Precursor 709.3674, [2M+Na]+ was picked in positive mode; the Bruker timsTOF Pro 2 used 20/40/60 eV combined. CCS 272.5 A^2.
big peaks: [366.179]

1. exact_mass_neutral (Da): 343.1896
2. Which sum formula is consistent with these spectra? C19H25N3O3
3. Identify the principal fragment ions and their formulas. 366.179 C19H25N3NaO3+
